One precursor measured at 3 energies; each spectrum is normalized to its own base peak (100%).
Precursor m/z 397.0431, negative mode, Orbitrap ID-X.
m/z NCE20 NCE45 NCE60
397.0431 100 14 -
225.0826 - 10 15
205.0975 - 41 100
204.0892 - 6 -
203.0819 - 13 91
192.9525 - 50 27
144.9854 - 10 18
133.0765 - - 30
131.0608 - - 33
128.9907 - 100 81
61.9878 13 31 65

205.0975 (C11H13N2O2-) becomes the base peak at high energy, while 397.0431 (C17H15ClFN2O4S-) holds that role at low energy.
- Determine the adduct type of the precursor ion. [M-H]-
- What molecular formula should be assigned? C17H16ClFN2O4S
- Give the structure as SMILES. COCC(=O)N1CCc2c(NS(=O)(=O)c3cc(F)ccc3Cl)cccc21
